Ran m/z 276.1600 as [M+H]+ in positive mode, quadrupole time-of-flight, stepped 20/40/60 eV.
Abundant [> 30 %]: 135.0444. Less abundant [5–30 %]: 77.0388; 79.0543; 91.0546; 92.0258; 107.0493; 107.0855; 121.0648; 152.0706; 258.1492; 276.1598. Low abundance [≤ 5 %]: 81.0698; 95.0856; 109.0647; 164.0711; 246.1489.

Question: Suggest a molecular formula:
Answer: C16H21NO3
Question: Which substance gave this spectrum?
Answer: 3-methoxy-N-({6-oxaspiro[2.5]octan-1-yl}methyl)benzamide
Question: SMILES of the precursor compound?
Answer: COc1cccc(C(=O)NCC2CC23CCOCC3)c1
